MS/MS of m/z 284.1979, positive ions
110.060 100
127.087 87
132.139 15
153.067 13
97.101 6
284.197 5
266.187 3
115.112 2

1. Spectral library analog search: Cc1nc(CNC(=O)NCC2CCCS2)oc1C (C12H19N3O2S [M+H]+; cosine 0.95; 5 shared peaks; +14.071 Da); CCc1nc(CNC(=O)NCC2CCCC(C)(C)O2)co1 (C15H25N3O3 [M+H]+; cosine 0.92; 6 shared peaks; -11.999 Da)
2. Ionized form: [M+H]+
3. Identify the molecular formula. C14H25N3O3
4. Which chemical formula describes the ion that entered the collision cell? C14H26N3O3+
5. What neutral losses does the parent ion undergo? H2O (water) to 266.187
6. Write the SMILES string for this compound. Cc1oc(CNC(=O)NC(CCO)C(C)(C)C)nc1C
7. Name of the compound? 1-[(4,5-dimethyl-1,3-oxazol-2-yl)methyl]-3-(1-hydroxy-4,4-dimethylpentan-3-yl)urea
8. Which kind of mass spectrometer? Bruker timsTOF Pro 2
9. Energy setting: 20 eV
10. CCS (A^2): 170.6
